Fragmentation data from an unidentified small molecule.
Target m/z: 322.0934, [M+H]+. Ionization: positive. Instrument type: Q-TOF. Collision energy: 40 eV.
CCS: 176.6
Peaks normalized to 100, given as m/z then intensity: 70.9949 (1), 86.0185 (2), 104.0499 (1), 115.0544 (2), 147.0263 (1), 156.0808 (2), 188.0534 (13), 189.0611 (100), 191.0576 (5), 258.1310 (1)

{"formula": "C16H19NO2S2", "smiles": "Cc1nc(-c2ccccc2)sc1CS(=O)(=O)C1CCCC1", "name": "5-[(cyclopentanesulfonyl)methyl]-4-methyl-2-phenyl-1,3-thiazole"}
